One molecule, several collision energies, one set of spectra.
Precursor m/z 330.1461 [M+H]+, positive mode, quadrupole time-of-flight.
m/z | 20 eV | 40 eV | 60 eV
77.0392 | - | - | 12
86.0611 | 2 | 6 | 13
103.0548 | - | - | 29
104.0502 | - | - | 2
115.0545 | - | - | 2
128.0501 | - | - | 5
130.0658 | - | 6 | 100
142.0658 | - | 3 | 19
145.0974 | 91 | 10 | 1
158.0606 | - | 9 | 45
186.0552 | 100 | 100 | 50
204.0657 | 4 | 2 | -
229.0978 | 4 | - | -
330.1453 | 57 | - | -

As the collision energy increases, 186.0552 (C11H8NO2+) gives way to 130.0658 (C9H8N+) as the dominant ion.
{"fragments": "186.0552 C11H8NO2+, 158.0606 C10H8NO+, 145.0974 C6H13N2O2+, 142.0658 C10H8N+, 130.0658 C9H8N+, 86.0611 C4H8NO+, 77.0392 C6H5+", "formula": "C17H19N3O4", "smiles": "CNC(=O)C1CN(C(=O)c2cnc3c(C)cccc3c2O)CCO1"}
